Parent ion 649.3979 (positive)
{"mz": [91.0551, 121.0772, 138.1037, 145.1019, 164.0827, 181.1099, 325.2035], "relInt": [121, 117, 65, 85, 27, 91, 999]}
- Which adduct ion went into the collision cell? [2M+H]+
- Give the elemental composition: C19H24N4O
- Fragment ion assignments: 325.2035 C19H25N4O+, 181.1099 C8H13N4O+, 145.1019 C11H13+, 138.1037 C7H12N3+, 121.0772 C7H9N2+, 91.0551 C7H7+
- Diagnostic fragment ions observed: 91.0551 = benzyl/tropylium
- Groups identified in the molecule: urea; benzene ring; pyrazole
- Translate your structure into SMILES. O=C(NC1CCc2[nH]ncc2C1)NC(c1ccccc1)C1CCC1
- Instrument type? Bruker timsTOF Pro 2
- Which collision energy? 20/40/60 eV combined
- CCS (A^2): 262.5
